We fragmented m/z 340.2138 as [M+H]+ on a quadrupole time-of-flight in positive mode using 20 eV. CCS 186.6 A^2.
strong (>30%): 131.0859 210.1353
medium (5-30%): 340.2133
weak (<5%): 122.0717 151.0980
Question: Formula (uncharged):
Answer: C19H25N5O
Question: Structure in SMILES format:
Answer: CN(C(=O)CNC1CCc2ncnn2C1)C1CCCc2ccccc21
